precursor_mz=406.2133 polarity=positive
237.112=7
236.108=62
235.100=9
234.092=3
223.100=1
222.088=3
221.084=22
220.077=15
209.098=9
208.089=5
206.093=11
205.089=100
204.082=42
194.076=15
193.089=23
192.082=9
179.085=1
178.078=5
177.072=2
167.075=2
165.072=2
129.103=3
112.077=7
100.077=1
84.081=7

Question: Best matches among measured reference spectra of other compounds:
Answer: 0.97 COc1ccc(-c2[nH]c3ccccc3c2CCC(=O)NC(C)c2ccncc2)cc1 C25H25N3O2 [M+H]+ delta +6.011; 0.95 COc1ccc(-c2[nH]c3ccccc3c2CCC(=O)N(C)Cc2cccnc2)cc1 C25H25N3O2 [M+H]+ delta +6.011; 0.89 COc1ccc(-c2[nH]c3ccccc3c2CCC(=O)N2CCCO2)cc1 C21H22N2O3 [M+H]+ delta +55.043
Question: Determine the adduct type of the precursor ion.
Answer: [M+H]+
Question: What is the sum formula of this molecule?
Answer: C24H27N3O3
Question: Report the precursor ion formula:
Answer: C24H28N3O3+
Question: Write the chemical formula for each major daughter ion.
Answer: 236.108 C16H14NO+, 235.100 C16H13NO+, 221.084 C15H11NO+, 220.077 C15H10NO+, 205.089 C15H11N+, 204.082 C15H10N+, 193.089 C14H11N+, 192.082 C14H10N+
Question: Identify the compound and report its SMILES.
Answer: c1(CCC(=O)N2CCCC(C(N)=O)C2)c(-c2ccc(OC)cc2)[nH]c2ccccc12
Question: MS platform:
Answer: Bruker timsTOF Pro 2
Question: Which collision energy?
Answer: 60 eV
Question: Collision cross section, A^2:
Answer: 190.3
